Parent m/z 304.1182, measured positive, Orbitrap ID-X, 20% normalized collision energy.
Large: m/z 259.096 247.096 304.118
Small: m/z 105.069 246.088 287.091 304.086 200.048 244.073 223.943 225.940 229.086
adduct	[M+H]+
candidate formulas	C16H17NO5 (+0.8 ppm), C9H23ClN3O4P (-1.8 ppm), C13H18FNO6 (-2.9 ppm); 18 CHNOPSFCl formulas within 5 ppm
formula	C16H17NO5
precursor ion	C16H18NO5+
fragments	287.091 C16H15O5+; 259.096 C15H15O4+; 247.096 C14H15O4+; 246.088 C14H14O4+
groups	amide; methoxy; benzene ring
smiles	c12ccc(OC)c(OCC(N)=O)c1oc(=O)c1c2CCCC1
name	2-[(3-methoxy-6-oxo-7,8,9,10-tetrahydro-6H-benzo[c]chromen-4-yl)oxy]acetamide
